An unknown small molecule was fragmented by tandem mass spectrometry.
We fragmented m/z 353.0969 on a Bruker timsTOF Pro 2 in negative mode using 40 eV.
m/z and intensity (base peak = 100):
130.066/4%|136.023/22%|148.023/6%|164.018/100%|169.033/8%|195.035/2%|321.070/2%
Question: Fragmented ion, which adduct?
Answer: [M-H]-
Question: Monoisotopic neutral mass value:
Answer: 354.1038
Question: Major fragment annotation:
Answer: 169.033 C8H9O2S-, 164.018 C8H6NOS-, 136.023 C7H6NS-
Question: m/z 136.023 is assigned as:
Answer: C7H6NS-
Question: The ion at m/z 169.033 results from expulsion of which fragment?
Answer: C11H8N2O
Question: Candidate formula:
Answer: C19H18N2O3S
Question: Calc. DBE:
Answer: 12
Question: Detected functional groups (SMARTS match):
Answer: ester, amide, methoxy, benzene ring, indole, thiophene
Question: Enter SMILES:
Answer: COC(=O)c1c(NC(=O)Cc2c[nH]c3ccccc23)sc2c1CCC2
